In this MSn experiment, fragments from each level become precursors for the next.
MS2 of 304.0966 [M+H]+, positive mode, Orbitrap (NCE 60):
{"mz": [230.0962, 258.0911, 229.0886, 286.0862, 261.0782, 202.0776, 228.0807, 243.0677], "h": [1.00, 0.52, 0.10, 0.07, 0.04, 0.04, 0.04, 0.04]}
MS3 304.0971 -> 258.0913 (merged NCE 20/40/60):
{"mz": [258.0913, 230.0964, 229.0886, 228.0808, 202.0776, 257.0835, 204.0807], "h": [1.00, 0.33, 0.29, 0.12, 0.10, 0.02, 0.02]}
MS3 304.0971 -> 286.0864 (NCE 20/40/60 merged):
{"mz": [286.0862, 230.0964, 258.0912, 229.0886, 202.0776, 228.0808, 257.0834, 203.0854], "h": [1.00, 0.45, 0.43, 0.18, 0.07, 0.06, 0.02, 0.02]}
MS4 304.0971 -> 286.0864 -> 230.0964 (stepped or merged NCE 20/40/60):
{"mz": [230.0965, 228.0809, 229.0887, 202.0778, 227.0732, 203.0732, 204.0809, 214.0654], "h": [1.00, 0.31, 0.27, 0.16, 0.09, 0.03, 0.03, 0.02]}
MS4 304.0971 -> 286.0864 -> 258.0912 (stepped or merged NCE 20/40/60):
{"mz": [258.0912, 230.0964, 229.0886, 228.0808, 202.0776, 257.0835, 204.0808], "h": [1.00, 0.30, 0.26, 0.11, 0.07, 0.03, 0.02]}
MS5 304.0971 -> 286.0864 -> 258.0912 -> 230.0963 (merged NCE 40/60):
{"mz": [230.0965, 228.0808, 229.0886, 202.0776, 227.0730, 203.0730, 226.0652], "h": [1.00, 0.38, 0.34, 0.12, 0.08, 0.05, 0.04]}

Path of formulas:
C19H14NO3+ -(CH2O2)-> C18H12NO+
C19H14NO3+ -(H2O)-> C19H12NO2+ -(C2O2)-> C17H12N+
C19H14NO3+ -(H2O)-> C19H12NO2+ -(CO)-> C18H12NO+ -(CO)-> C17H12N+
Determine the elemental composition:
C19H13NO3
Tentative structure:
Cc1ccc2cc(-c3nc4ccccc4cc3C(=O)O)oc2c1
